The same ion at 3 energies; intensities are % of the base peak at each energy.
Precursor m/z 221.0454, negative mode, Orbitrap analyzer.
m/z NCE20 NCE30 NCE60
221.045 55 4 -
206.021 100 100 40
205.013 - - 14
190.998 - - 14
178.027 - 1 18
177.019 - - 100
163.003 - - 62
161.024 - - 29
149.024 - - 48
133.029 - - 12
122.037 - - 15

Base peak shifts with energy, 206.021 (C10H6O5-) first, then 177.019 (C9H5O4-) at the top of the ramp.
Q: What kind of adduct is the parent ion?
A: [M-H]-
Q: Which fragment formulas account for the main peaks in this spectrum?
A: 206.021 C10H6O5-, 205.013 C10H5O5-, 190.998 C9H3O5-, 178.027 C9H6O4-, 177.019 C9H5O4-, 163.003 C8H3O4-, 161.024 C9H5O3-, 149.024 C8H5O3-
Q: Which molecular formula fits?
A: C11H10O5
Q: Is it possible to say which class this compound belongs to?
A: Phenylpropanoids and polyketides / Isocoumarins and derivatives
Q: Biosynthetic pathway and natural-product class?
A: Shikimates and Phenylpropanoids; Coumarins; Isocoumarins
Q: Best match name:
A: Reticulol
Q: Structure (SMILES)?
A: COc1c(O)cc2cc(C)oc(=O)c2c1O
